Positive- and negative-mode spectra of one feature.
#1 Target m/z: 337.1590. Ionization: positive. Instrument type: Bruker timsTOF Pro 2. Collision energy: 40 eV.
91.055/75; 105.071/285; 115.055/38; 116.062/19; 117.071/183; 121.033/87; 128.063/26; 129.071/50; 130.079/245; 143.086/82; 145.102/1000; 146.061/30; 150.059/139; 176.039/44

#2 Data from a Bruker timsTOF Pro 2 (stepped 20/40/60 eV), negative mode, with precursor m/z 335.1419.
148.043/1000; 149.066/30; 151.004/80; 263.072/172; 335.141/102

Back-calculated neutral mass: 336.1517 from 337.1590 as [M+H]+, 336.1492 from 335.1419 as [M-H]-.
Q: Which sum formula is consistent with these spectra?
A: C17H24N2O3S
Q: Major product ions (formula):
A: from the [M+H]+ precursor, 150.059 C5H12NO2S+; 145.102 C11H13+; 130.079 C10H10+; 117.071 C9H9+; 105.071 C8H9+
Q: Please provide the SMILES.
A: Cc1ccccc1C(NC(=O)N1CCCS(=O)(=O)CC1)C1CC1
